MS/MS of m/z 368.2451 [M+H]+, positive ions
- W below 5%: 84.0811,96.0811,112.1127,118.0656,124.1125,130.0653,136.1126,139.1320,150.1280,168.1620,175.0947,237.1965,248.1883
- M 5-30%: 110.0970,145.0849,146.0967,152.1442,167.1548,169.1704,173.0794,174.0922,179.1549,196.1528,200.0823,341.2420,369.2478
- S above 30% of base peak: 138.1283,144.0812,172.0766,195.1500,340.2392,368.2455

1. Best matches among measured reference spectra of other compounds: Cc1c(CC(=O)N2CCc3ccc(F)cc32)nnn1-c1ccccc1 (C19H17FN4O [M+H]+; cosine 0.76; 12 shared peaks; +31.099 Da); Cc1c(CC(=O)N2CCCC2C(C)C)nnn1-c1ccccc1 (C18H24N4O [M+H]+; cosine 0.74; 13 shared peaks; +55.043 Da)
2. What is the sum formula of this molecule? C21H29N5O
3. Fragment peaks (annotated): 200.0823 C11H10N3O+; 195.1500 C11H19N2O+; 174.0922 C11H12NO+; 169.1704 C10H21N2+; 167.1548 C10H19N2+; 152.1442 C10H18N+; 138.1283 C9H16N+; 110.0970 C7H12N+
4. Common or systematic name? 2-(5-methyl-1-phenyl-1H-1,2,3-triazol-4-yl)-1-{9-methyl-2,9-diazaspiro[5.5]undecan-2-yl}ethan-1-one
5. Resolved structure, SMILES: Cc1c(CC(=O)N2CCCC3(CCN(C)CC3)C2)nnn1-c1ccccc1
6. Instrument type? Bruker timsTOF Pro 2
7. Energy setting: 40 eV
8. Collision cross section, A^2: 196.5
